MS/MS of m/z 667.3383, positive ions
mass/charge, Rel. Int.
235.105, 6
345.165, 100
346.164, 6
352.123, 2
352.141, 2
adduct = [2M+Na]+
neutral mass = 322.1753
formula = C14H22N6O3
fragments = 345.165 C14H22N6NaO3+
instrument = Bruker timsTOF Pro 2
collision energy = 40 eV
ccs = 248.4
